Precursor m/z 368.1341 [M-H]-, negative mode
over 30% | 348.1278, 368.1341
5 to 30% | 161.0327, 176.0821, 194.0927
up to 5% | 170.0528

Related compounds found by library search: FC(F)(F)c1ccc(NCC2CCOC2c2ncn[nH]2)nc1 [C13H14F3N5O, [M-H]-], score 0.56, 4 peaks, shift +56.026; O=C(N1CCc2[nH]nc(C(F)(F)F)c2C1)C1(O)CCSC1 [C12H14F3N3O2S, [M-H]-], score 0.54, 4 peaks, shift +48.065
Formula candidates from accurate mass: C16H18F3N5O2 (+0.3 ppm), C10H24Cl2F3N7 (-2.3 ppm), C13H25ClFN5O2S (+3.3 ppm), C15H23ClF3N3O2 (-4.6 ppm); 39 CHNOPSFCl formulas within 5 ppm
Formula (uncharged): C16H18F3N5O2
Major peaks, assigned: 348.1278 C16H16F2N5O2-; 194.0927 C9H12N3O2-; 176.0821 C9H10N3O-; 170.0528 C7H6F2N3-; 161.0327 C6H4F3N2-
How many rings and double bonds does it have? 9
Structure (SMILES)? CC1Cc2c(C(=O)N3CCc4[nH]nc(C(F)(F)F)c4C3)n[nH]c2C(C)O1
MS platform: Orbitrap ID-X
Collision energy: 20% (normalized)
